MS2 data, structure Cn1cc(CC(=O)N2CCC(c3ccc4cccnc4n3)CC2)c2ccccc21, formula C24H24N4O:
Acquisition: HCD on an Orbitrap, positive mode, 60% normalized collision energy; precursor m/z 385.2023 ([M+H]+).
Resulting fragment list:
131.0603 23 C8H7N2+
132.0680 100
144.0806 999 C10H10N+
172.0757 97 C11H10NO+
197.1073 244 C13H13N2+
212.1183 33 C13H14N3+
214.1339 144 C13H16N3+
